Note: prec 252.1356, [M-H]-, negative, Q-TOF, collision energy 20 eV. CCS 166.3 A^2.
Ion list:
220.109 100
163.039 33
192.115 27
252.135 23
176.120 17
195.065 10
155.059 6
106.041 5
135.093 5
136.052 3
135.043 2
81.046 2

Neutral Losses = CH4O (methanol) to 220.109
Formula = C12H19N3O3
Smiles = O(C)C(=O)C(NC(=O)c1cc(C)n[nH]1)C(C)(C)C
Name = methyl 3,3-dimethyl-2-[(3-methyl-1H-pyrazol-5-yl)formamido]butanoate
